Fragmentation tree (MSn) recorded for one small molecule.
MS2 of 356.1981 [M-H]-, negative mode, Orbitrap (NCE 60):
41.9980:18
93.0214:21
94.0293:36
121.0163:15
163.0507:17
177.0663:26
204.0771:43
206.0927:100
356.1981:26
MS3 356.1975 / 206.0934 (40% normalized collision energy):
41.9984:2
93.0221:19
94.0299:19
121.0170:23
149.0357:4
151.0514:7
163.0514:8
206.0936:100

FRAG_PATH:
C20H26N3O3-, minus C10H14O gives C10H12N3O2-
Formula: C20H27N3O3
Smiles: O=C(c1ccc(=O)[nH]c1)N1CCN(C(=O)C2CC2C2CCCCC2)CC1
